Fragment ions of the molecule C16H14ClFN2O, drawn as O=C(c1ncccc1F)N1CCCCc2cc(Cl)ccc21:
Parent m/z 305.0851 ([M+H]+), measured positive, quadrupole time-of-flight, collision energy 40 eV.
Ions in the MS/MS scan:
over 30%: m/z 96.0249 [C5H3FN+]
5 to 30%: m/z 181.0661,124.0202 [C6H3FNO+],76.0190
up to 5%: m/z 180.0581,166.0428,114.0355
Ion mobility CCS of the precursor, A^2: 165.2
